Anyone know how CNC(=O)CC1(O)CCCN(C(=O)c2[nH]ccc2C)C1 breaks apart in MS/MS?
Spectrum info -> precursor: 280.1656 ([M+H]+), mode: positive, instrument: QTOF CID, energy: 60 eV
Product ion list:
69.0698:3 (C5H9+)|77.0384:3
79.0542:4 (C6H7+)|80.0492:8 (C5H6N+)
81.0572:11 (C5H7N+)|82.0652:5 (C5H8N+)
94.0648:2 (C6H8N+)|96.0810:100 (C6H10N+)
108.0442:9 (C6H6NO+)|124.0753:4 (C7H10NO+)
